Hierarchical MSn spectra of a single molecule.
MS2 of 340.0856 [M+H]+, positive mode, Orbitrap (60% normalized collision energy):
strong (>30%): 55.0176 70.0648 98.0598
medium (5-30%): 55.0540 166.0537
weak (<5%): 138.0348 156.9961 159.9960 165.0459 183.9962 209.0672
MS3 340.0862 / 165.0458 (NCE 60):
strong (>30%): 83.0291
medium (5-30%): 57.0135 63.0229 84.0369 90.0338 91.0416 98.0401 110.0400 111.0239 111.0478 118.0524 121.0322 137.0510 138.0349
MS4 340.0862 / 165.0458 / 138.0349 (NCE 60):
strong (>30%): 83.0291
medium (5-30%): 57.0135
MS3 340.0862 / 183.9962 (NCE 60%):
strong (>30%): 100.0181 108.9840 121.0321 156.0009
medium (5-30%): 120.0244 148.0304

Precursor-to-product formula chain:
C15H16ClFN3O3+, minus C7H10ClNO2 gives C8H6FN2O+, minus CHN gives C7H5FNO+
Formula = C15H15ClFN3O3
Smiles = O=C1CCCC(Cc2nc(COc3ccc(Cl)c(F)c3)no2)N1
